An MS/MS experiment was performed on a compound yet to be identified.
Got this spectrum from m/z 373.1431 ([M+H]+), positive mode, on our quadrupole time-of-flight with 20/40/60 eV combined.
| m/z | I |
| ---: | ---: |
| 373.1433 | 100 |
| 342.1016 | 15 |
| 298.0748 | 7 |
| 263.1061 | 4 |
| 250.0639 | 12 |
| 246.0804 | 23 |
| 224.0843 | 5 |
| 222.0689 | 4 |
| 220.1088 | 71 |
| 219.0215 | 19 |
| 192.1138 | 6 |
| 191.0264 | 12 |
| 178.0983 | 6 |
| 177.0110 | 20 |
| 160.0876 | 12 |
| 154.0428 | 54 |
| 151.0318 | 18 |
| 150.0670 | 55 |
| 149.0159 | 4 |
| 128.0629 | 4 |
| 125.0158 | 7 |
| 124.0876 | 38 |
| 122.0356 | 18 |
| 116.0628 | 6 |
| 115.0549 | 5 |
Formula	C19H21ClN4O2
Smiles	CN1C(=O)CCC(C(=O)Nc2cc3n(n2)CCC3)C1c1cccc(Cl)c1
